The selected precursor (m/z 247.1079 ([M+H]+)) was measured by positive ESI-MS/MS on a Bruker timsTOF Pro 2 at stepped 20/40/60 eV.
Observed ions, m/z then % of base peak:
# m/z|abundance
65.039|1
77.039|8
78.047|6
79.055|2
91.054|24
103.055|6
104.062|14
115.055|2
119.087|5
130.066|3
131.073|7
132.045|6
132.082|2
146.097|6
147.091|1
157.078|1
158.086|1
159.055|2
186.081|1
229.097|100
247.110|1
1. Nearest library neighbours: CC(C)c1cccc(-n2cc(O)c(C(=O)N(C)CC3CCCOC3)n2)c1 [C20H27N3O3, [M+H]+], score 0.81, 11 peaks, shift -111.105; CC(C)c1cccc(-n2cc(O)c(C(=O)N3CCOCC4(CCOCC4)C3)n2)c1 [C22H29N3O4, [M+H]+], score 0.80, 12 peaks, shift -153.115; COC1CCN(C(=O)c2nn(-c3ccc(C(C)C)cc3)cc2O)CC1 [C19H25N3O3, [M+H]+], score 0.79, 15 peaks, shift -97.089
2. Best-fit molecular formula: C13H14N2O3
3. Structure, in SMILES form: CC(C)c1ccc(-n2cc(O)c(C(=O)O)n2)cc1
